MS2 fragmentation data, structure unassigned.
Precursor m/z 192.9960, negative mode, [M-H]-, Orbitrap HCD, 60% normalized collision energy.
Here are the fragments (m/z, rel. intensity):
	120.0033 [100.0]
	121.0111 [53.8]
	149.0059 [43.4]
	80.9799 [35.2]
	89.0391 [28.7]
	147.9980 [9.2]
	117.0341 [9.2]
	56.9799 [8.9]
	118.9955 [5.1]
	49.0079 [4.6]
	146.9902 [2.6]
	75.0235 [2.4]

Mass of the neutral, [M-H]- basis: 192.9960 + 1.0073 = 194.0033 Da
Even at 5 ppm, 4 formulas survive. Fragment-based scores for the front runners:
C7H8F2S2 -1.4 ppm, 77%
C4H7ClN4OS +1.9 ppm, 16%
C9H6O3S -2.5 ppm, 100%
Peak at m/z 149.0059: consistent with C8H5OS- from C9H6O3S, impossible for C7H8F2S2.
The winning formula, C9H6O3S, shows a -2.5 ppm deviation and RDBE 7.
Going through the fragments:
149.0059 C8H5OS-, loss of carbon dioxide (CO2)
147.9980 C8H4OS-, loss of CHO2
121.0111 C7H5S-, loss of C2O3
120.0033 C7H4S-, loss of C2HO3
118.9955 C7H3S-, loss of C2H2O3
Give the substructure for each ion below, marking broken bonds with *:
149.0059 *c1cc(O)c2sccc2c1
147.9980 *c1cc(O)c2sccc2c1
So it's O=C(O)c1cc(O)c2sccc2c1, which fits C9H6O3S.
